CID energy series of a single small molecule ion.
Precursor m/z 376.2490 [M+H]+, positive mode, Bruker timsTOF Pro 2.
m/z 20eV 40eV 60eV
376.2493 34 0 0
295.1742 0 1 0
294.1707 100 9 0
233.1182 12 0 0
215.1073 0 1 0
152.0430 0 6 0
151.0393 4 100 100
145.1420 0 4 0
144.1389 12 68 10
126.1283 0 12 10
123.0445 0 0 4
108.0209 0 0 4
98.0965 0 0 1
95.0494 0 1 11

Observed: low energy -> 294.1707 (C16H24NO4+) base peak; high energy -> 151.0393 (C8H7O3+) base peak.
Formula	C22H33NO4
Smiles	C1CCCC(Oc2cc(OC)ccc2C(=O)N2CCC(CO)(CCC)C2)C1
Name	{1-[2-(cyclohexyloxy)-4-methoxybenzoyl]-3-propylpyrrolidin-3-yl}methanol
